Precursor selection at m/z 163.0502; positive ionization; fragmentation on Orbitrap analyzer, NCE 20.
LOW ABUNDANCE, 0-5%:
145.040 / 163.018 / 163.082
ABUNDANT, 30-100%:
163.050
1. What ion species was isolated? [M+H]+
2. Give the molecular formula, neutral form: C8H6N2O2
